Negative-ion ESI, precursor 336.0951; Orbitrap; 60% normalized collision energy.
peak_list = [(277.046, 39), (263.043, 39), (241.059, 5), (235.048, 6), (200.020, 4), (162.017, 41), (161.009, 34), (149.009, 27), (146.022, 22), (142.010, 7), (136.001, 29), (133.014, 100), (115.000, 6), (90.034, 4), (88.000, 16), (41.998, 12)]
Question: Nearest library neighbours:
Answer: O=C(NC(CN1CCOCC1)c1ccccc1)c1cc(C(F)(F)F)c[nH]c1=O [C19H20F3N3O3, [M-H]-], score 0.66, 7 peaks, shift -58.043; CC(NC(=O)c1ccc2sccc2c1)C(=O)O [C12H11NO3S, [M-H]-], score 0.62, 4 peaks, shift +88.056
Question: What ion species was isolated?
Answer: [M-H]-
Question: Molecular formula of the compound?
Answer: C16H14F3N3O2
Question: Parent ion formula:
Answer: C16H13F3N3O2-
Question: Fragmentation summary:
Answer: 162.017 C6H3F3NO-; 161.009 C6H2F3NO-; 146.022 C6H3F3N-; 133.014 C5H2F3N-; 41.998 CNO-
Question: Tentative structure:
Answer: O=C(c1cc(C(F)(F)F)c[nH]c1=O)N(Cc1ccccn1)C1CC1
